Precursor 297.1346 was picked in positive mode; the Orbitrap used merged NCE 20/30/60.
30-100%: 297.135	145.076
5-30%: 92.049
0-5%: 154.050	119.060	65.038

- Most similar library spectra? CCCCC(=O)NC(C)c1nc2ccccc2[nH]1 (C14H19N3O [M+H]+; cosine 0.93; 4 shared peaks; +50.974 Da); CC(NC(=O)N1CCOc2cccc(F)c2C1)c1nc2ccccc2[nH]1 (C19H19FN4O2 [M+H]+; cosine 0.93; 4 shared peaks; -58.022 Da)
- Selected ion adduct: [M+H]+
- How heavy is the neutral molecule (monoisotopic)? 296.1273
- What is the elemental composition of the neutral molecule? C16H16N4O2
- Write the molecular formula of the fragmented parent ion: C16H17N4O2+
- Substructure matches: amide; benzene ring; imidazole
- Structure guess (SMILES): CC(NC(=O)c1cc(C2CC2)on1)c1nc2ccccc2[nH]1
